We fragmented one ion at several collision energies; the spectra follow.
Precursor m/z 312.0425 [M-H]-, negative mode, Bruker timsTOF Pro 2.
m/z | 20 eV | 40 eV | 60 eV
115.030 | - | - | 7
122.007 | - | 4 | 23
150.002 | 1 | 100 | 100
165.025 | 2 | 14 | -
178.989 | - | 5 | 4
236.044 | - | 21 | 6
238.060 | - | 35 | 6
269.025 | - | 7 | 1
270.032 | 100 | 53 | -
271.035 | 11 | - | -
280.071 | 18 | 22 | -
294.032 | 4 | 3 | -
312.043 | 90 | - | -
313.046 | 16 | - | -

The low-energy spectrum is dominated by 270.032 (C11H7F3N3S-), the high-energy spectrum by 150.002 (C7H4NOS-).
fragments: 270.032 C11H7F3N3S-; 150.002 C7H4NOS-; 122.007 C6H4NS-
formula: C13H10F3N3OS
smiles: CC(=O)Nc1ccc(Sc2nccc(C(F)(F)F)n2)cc1
